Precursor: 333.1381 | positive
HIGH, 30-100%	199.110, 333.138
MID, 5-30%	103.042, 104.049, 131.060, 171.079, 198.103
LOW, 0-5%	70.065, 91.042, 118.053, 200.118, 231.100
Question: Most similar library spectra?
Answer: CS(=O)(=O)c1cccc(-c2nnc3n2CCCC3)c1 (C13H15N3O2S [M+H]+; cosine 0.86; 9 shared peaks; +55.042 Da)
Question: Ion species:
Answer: [M+H]+
Question: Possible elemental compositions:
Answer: C16H20N4O2S (+0.4 ppm), C16H17F5N2 (-1.1 ppm), C9H20N10S2 (-1.7 ppm); 30 CHNOPSFCl formulas within 5 ppm
Question: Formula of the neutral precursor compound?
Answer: C16H20N4O2S
Question: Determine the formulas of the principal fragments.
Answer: 199.110 C12H13N3+, 198.103 C12H12N3+, 171.079 C10H9N3+
Question: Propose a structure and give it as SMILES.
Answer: O=S(=O)(c1cccc(-c2nnc3n2CCCC3)c1)N1CCCC1
Question: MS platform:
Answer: Orbitrap ID-X, MSn scans merged into one pseudo-MS2
Question: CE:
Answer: merged NCE 20/40/60
